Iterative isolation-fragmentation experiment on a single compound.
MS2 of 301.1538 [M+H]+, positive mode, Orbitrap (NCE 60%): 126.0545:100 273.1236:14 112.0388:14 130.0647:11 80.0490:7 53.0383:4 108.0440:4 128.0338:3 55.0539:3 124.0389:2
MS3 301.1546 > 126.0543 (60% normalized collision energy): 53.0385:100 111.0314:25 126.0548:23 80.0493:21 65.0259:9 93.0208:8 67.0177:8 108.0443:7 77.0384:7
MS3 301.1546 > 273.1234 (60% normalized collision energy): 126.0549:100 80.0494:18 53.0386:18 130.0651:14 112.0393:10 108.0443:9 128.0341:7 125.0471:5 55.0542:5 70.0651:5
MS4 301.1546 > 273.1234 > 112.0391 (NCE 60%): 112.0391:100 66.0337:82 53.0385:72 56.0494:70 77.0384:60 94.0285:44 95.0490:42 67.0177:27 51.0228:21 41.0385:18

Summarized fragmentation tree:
C17H21N2O3+ -(C11H13NO)-> C6H8NO2+
C17H21N2O3+ -(C2H4)-> C15H17N2O3+
Question: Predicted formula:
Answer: C17H20N2O3
Question: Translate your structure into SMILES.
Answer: CCOc1cn(C)c(C(=O)Nc2ccccc2CC)cc1=O
